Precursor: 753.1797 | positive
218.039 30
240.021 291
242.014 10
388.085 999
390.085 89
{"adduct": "[2M+Na]+", "neutral_mass": "365.0946", "formula": "C18H15N5O2S", "smiles": "COc1ccccc1-c1noc(CSc2nncn2-c2ccccc2)n1", "instrument": "Bruker timsTOF Pro 2", "collision_energy": "40 eV", "ccs": "262.7"}
